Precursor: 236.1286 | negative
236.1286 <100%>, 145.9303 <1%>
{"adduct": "[M-H]-", "neutral_mass": "237.1365", "candidate_formulas": "C11H21F2NS (-1.7 ppm), C7H20N5O2P (+1.7 ppm), C13H19NO3 (-2.6 ppm); 5 CHNOPSFCl formulas within 5 ppm", "formula": "C13H19NO3", "rdbe": "5", "instrument": "Orbitrap ID-X", "collision_energy": "NCE 20%"}
